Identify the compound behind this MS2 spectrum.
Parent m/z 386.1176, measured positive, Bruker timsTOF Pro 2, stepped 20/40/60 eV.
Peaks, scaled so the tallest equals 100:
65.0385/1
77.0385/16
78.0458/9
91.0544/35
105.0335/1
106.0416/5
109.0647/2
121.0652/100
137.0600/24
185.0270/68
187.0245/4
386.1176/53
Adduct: [M+H]+
Neutral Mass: 385.1096
Precursor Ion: C19H20N3O4S+
Fragments: 185.0270 C8H9O3S+, 121.0652 C8H9O+, 91.0544 C7H7+, 78.0458 C6H6+, 77.0385 C6H5+
Diagnostic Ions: 91.0544 = benzyl/tropylium, 77.0385 = phenyl
Formula: C19H19N3O4S
Rdbe: 12
Groups: methoxy; aniline nitrogen; sulfonamide; benzene ring
Smiles: c1cc(S(=O)(=O)Nc2nnc(-c3ccc4c(c3)CCC4)o2)c(C)cc1OC
